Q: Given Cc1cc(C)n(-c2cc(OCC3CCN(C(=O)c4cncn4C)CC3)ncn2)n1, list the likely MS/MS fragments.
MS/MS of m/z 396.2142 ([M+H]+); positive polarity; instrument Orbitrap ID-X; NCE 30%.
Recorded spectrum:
strong [>30%]: 109.039,206.129. medium [5-30%]: 191.093. weak [<5%]: 396.215.
